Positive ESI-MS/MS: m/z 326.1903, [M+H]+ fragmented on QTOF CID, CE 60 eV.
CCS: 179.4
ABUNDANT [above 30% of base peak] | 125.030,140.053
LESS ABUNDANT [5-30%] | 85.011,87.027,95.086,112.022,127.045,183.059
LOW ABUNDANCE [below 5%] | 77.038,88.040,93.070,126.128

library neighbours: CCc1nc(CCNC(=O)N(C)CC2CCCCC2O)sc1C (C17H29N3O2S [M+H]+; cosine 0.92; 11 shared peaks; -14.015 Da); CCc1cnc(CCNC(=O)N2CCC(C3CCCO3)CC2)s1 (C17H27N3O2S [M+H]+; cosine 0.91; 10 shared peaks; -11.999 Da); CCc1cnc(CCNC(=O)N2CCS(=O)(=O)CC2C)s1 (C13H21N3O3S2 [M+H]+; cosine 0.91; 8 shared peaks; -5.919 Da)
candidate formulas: C16H27N3O2S (+1.9 ppm), C13H26ClF2N5 (-4.5 ppm), C11H28ClN7S (+4.6 ppm), C14H26F3N3S (+9.4 ppm); 26 CHNOPSFCl formulas within 10 ppm
formula: C16H27N3O2S
groups: alcohol, urea, thiazole
smiles: CCc1cnc(CCNC(=O)N(C)CC2CCCCC2O)s1
